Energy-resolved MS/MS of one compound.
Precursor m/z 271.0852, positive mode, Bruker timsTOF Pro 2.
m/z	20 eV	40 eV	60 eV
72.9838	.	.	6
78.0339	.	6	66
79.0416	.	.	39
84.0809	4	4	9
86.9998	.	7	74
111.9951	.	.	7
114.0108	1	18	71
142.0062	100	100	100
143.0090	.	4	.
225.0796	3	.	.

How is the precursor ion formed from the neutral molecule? [M+H]+
Based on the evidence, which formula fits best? C12H15ClN2O3
Translate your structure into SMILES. Cn1cc(Cl)cc1C(=O)N1CCCCC1C(=O)O
